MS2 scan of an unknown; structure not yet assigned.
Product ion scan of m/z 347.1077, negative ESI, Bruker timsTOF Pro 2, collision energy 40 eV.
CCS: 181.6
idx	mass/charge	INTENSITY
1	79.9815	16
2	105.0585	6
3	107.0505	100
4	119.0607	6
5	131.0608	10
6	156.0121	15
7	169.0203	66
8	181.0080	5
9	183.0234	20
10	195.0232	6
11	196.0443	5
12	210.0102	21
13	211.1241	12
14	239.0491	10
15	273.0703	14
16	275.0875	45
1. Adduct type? [M-H]-
2. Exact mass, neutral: 348.1144
3. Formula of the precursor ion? C17H19N2O4S-
4. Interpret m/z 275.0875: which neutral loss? C3H4O2
5. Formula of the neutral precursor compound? C17H20N2O4S
6. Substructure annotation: amide, sulfonamide, benzene ring
7. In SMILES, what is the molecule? C(C)(Oc1cccc(C)c1)C(=O)NCc1cccc(S(N)(=O)=O)c1
